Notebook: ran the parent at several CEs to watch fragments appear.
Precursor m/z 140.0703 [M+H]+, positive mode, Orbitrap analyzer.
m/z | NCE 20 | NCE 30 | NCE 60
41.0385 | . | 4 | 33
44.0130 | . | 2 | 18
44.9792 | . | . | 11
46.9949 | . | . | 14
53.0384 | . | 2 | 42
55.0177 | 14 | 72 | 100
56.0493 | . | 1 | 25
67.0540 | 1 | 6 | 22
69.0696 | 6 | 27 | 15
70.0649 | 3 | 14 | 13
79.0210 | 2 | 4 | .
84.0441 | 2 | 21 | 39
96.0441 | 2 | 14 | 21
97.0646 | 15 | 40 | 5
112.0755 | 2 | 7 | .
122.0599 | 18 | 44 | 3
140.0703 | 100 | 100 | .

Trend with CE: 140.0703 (C7H10NO2+) dominant early, 55.0177 (C3H3O+) dominant late.
What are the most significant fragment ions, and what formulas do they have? 122.0599 C7H8NO+, 97.0646 C6H9O+, 96.0441 C5H6NO+, 84.0441 C4H6NO+, 70.0649 C4H8N+, 69.0696 C5H9+, 67.0540 C5H7+, 56.0493 C3H6N+. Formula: C7H9NO2. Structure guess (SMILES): O=C1CCC2CCC(=O)N12. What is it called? Rolziracetam.
